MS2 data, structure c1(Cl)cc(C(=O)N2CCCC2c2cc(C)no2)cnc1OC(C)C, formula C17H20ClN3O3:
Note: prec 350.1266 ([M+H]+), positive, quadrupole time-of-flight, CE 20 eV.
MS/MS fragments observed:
major (over 30%): 308.081 [C14H15ClN3O3+], 350.127 [C17H21ClN3O3+]
moderate (5 to 30%): 112.077 [C6H10NO+], 136.076 [C8H10NO+], 153.103 [C8H13N2O+], 155.985 [C6H3ClNO2+], 198.032 [C9H9ClNO2+]
minor (up to 5%): 124.077 [C7H10NO+], 225.043 [C10H10ClN2O2+], 267.054
Collision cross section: 259.7
